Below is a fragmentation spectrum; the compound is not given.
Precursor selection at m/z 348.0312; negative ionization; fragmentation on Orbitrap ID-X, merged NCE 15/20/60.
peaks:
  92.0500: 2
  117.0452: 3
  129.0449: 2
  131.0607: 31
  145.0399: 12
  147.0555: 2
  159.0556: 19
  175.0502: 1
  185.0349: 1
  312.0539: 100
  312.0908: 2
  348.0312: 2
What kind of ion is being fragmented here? [M+Cl]-
From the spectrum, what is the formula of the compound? C16H12ClN3O2
Identify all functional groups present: amide; benzene ring; aryl chloride
Record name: N-(4-chlorophenyl)-2-(2-oxo-1(2H)-quinoxalinyl)acetamide
Report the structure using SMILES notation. O=C(Cn1c(=O)cnc2ccccc21)Nc1ccc(Cl)cc1
